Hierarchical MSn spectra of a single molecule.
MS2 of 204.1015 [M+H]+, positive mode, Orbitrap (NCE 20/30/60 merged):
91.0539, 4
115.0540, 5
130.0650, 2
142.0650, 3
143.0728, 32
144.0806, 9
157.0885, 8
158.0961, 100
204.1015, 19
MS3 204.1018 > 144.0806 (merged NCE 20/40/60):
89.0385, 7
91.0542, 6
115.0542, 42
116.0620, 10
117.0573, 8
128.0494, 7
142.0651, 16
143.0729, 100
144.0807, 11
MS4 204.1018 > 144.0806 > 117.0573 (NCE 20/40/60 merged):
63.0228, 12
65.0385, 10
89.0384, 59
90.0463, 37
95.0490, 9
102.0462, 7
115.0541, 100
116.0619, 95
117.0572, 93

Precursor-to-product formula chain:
C12H14NO2+ -(C2H4O2)-> C10H10N+ -(C2H3)-> C8H7N+
Q: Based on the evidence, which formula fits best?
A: C12H13NO2
Q: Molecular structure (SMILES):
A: Cc1ccc2[nH]c(C)c(CC(=O)O)c2c1
